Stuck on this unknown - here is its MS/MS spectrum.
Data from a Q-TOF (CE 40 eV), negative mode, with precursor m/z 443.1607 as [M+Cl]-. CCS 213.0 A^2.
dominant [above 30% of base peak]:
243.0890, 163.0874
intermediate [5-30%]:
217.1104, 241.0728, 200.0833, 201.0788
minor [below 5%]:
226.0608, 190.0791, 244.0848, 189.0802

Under [M+Cl]-, neutral M equals 443.1607 - 34.9694 = 408.1913 Da.
114 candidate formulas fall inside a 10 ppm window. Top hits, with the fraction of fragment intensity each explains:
C21H24N6O3 +0.8 ppm, 100%
C19H26F2N6S +1.3 ppm, 100%
C21H32N2O2S2 +1.9 ppm, 99%
C15H25N10O2P +3.3 ppm, 100%
Candidate C21H24N6O3 preferred (+0.8 ppm, RDBE 13); candidates such as C19H26F2N6S achieve the same coverage only with more heteroatom kinds.
Subformula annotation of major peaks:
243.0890 C12H11N4O2-, loss of C9H13ClN2O
241.0728 C12H9N4O2-, loss of C9H15ClN2O
226.0608 C12H8N3O2-, loss of C9H16ClN3O
217.1104 C11H13N4O-, loss of C10H11ClN2O2
201.0788 C10H9N4O-, loss of C11H15ClN2O2
200.0833 C11H10N3O-, loss of C10H14ClN3O2
163.0874 C9H11N2O-, loss of C12H13ClN4O2
Fragment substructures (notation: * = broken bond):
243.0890 *C(=O)CCc1c(C)nc2c(C(N)=O)cnn2c1C
241.0728 *NC(=O)CCc1c(C)nc2c(C(*)=O)cnn2c1C
226.0608 *C(=O)CCc1c(C)nc2c(C(*)=O)cnn2c1C
217.1104 *CCc1c(C)nc2c(C(N)=O)cnn2c1C
This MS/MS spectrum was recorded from CCNC(=O)c1cccc(NC(=O)CCc2c(C)nc3c(C(N)=O)cnn3c2C)c1, which has the formula C21H24N6O3.
